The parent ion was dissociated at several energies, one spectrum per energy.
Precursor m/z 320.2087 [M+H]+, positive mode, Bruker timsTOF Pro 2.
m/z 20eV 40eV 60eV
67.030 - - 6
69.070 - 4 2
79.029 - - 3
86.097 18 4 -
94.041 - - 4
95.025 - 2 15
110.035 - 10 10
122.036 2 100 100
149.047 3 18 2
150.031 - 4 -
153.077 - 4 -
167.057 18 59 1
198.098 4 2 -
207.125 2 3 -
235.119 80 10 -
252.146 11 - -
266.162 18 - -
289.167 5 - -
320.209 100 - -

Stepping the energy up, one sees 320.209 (C16H26N5O2+) lose its lead to 122.036 (C5H4N3O+).
Fragment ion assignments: 266.162 C12H20N5O2+, 252.146 C11H18N5O2+, 235.119 C11H15N4O2+, 167.057 C6H7N4O2+, 149.047 C6H5N4O+, 122.036 C5H4N3O+, 110.035 C4H4N3O+, 95.025 C4H3N2O+
What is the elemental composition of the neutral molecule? C16H25N5O2
In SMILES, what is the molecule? O=C(Nc1cnn(CC(=O)NC2CCCC2)c1)N(C)C1CCC1
